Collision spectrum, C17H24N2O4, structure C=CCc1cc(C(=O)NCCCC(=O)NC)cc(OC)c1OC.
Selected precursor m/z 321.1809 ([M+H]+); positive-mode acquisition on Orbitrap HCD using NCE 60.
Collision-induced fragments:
# Mid (5 to 30%)
162.067; 147.044; 145.064
# High (over 30%)
205.086; 146.072; 131.049; 115.054; 91.054; 133.064; 117.070; 103.054; 119.049
